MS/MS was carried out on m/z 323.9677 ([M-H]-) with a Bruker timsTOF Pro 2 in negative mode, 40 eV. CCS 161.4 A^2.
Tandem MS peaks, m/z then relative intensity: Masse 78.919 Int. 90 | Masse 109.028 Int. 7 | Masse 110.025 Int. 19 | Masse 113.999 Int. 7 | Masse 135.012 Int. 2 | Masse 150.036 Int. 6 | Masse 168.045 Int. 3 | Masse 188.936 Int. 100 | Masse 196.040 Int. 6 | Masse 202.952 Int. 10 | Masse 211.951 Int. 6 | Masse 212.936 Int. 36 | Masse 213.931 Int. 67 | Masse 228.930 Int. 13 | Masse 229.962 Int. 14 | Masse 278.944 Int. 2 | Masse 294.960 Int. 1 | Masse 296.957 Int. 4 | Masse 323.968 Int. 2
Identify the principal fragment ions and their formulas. 213.931 C7H2BrFNO-, 188.936 C6H3BrFO-, 78.919 Br-. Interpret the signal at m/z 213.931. C7H2BrFNO-. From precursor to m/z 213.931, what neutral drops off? C6H6O2. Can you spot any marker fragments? 78.919 = bromide. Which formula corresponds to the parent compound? C13H9BrFNO3. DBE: 9. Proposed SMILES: O=C(NC1COc2cc(F)c(Br)cc21)c1ccoc1.
